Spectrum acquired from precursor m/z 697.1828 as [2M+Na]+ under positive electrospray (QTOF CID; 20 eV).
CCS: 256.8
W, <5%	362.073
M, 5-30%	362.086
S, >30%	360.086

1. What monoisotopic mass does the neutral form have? 337.0959
2. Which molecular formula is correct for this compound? C14H18F3NO3S
